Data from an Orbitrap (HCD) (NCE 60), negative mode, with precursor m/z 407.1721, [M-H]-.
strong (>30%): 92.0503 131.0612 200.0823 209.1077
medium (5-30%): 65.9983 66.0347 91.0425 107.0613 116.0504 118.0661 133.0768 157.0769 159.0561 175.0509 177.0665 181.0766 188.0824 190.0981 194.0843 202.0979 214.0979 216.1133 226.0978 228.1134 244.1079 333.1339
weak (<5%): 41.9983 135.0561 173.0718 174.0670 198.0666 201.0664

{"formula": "C22H24N4O4", "smiles": "Cc1cc(C(C)Nc2ccccc2C(=O)O)c2nc(N3CCOCC3)cc(=O)n2c1"}
